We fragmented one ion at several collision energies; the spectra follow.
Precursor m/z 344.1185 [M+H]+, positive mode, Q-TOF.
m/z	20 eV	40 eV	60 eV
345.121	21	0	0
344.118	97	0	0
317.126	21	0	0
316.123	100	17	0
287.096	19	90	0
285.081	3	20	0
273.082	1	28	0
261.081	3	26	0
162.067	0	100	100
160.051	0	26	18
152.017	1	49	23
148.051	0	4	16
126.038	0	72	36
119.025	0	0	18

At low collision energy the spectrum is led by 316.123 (C15H18N5OS+); at high energy, 162.067 (C8H8N3O+) takes over.
Annotate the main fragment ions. 316.123 C15H18N5OS+, 287.096 C14H15N4OS+, 285.081 C14H13N4OS+, 273.082 C13H13N4OS+, 261.081 C12H13N4OS+, 162.067 C8H8N3O+, 160.051 C8H6N3O+, 152.017 C7H6NOS+
Neutral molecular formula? C16H17N5O2S
What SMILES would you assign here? O=C1CN(c2ccc(NC(=O)c3csc(C4CC4)n3)cn2)CCN1
